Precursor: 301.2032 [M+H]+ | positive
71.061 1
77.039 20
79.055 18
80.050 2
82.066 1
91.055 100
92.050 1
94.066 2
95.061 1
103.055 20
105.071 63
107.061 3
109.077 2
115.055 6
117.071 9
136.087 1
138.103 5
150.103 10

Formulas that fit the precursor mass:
C14H25FN4O2 (-0.8 ppm), C17H24N4O (+3.0 ppm), C11H26F2N4O3 (-4.6 ppm), C17H32S2 (+4.6 ppm), C16H28O5 (+7.5 ppm); 11 CHNOPSFCl formulas within 10 ppm
Proposed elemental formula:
C17H24N4O
The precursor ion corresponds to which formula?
C17H25N4O+
Can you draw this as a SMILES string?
Cc1cc(CNC(CCO)c2ccccc2)nc(N(C)C)n1
Instrument:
Bruker timsTOF Pro 2
Which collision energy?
60 eV
Collision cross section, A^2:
173.1
